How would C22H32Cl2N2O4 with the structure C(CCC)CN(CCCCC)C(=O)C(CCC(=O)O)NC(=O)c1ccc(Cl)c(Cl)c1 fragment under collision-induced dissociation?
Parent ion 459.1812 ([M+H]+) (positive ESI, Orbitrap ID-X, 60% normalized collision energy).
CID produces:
Ion m/z & norm. int. \\
56.0494 & 33 \\
71.0853 & 61 \\
84.0442 & 385 \\
88.1119 & 118 \\
158.1904 & 477 \\
172.9558 & 1000 \\
